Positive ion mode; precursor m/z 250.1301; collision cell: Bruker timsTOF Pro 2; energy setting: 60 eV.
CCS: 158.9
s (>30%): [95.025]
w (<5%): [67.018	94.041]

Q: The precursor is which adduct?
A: [M+H]+
Q: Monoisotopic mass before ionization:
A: 249.1226
Q: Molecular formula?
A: C11H15N5O2
Q: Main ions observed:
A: 95.025 C4H3N2O+
Q: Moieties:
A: amide; pyrazole
Q: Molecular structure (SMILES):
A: CC(NC(=O)c1ccnn1C(C)C)c1ncon1
